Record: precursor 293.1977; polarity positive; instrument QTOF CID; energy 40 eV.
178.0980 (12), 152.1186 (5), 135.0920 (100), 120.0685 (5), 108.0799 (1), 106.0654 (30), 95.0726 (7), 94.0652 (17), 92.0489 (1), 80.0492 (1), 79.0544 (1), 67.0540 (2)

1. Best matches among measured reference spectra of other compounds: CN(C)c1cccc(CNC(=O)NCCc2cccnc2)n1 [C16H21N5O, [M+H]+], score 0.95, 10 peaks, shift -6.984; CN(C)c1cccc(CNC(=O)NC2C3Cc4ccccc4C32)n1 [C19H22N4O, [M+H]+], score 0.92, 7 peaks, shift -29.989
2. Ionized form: [M+H]+
3. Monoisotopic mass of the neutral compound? 292.1899
4. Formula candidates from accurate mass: C8H24N10S (-0.6 ppm), C15H24N4O2 (+1.7 ppm), C15H32OS2 (+3.3 ppm), C13H29N2O3P (-4.0 ppm), C14H28O6 (+6.3 ppm); 10 CHNOPSFCl formulas within 10 ppm
5. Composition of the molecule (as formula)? C15H24N4O2
6. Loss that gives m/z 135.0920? C7H14N2O2
7. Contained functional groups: methoxy; urea; pyridine
8. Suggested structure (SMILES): COCC(NC(=O)NCc1cccc(N(C)C)n1)C1CC1
